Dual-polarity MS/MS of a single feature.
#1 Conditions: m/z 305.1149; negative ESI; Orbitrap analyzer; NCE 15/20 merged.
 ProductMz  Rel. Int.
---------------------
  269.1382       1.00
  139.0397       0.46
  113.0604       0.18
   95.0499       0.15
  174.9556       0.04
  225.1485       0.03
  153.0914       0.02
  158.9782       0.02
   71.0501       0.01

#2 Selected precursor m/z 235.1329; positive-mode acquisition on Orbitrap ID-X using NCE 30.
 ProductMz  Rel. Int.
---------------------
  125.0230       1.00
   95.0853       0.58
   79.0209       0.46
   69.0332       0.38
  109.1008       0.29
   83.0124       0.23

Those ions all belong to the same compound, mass 270.1455 from 305.1149 as [M+Cl]-; 270.1468 from 235.1329 as [M+H-2H2O]+.
Q: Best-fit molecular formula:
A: C14H22O5
Q: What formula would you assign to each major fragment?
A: from the [M+H-2H2O]+ precursor, 125.0230 C6H5O3+; 109.1008 C8H13+; 95.0853 C7H11+; 83.0124 C4H3O2+; 69.0332 C4H5O+
Q: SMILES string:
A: Cc1c(O)cc(CC(O)C(C)C(O)C(C)C)oc1=O
